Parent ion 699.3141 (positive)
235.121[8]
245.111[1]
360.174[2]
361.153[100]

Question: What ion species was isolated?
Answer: [2M+Na]+
Question: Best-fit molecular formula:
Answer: C20H22N2O3
Question: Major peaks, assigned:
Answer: 361.153 C20H22N2NaO3+, 235.121 C14H16N2Na+
Question: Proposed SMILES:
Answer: Cc1ccccc1CN(Cc1ccccn1)C(=O)C1CC(C(=O)O)C1
Question: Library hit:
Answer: (1s,3s)-3-{[(2-methylphenyl)methyl][(pyridin-2-yl)methyl]carbamoyl}cyclobutane-1-carboxylic acid
Question: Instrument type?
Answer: Bruker timsTOF Pro 2
Question: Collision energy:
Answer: 40 eV
Question: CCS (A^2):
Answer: 261.8
